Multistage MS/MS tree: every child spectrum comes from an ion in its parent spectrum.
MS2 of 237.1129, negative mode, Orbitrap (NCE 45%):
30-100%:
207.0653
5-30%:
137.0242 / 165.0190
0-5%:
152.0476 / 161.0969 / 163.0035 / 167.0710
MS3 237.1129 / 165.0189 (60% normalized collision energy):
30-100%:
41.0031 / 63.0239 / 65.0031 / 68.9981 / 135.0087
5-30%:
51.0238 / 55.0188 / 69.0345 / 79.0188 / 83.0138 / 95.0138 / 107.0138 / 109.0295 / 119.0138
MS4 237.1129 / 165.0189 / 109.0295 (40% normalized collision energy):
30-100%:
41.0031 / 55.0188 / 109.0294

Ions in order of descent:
C13H17O4-, minus C5H12 gives C8H5O4-, minus C2O2 gives C6H5O2-
How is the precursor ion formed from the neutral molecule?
[M-H]-
Elemental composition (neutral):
C13H18O4
Putative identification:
Deoxyphomalone
Write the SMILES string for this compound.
O(C)c1cc(O)c(CC)c(O)c1C(=O)CCC
